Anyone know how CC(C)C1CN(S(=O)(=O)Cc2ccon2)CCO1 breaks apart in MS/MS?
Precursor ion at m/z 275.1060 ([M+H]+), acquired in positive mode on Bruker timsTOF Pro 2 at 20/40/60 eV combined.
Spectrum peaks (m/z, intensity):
30-100%: 189.034 219.044
5-30%: 82.029 90.002 98.097 100.040 114.092 129.115 207.044
0-5%: 69.071 86.061 114.001 125.072 211.144
Collision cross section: 157.3
